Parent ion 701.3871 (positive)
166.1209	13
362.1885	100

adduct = [2M+Na]+
formula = C17H29N3O2S
smiles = CCc1nc(CCNC(=O)N(C)CC2CCCCC2O)sc1C
instrument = Bruker timsTOF Pro 2
collision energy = 20/40/60 eV combined
